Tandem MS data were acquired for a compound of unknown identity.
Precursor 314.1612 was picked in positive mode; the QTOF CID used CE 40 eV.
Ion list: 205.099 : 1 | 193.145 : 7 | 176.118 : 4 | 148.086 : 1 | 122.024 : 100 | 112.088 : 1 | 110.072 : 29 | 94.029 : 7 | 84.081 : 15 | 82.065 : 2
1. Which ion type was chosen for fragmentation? [M+H]+
2. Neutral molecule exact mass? 313.1539
3. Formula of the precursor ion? C16H20N5O2+
4. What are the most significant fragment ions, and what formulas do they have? 122.024 C6H4NO2+; 110.072 C5H8N3+; 84.081 C5H10N+
5. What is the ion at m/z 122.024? C6H4NO2+
6. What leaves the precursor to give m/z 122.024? C10H16N4
7. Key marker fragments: 84.081 = tetrahydropyridinium (piperidine type)
8. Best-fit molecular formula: C16H19N5O2
9. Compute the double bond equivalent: 10
10. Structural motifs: amide, phenol, aniline nitrogen, pyridine, piperidine
11. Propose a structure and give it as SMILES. Cc1ccc(NC2CCN(C(=O)c3ccc(O)nc3)CC2)nn1
